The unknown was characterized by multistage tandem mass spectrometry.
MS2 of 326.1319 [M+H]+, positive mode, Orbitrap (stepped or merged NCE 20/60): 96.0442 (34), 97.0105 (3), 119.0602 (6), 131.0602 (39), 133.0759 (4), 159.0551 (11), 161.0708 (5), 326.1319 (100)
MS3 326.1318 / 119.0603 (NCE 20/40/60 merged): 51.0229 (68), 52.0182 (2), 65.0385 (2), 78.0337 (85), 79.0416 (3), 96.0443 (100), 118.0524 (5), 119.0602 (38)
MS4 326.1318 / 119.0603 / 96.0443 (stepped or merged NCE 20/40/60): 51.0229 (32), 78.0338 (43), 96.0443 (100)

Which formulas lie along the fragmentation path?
C18H20N3OS+, minus C11H13NOS gives C7H7N2+
Question: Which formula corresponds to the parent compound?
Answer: C18H19N3OS
Question: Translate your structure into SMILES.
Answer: Cc1nc2ccccn2c1C(=O)N1CCC(c2cccs2)CC1
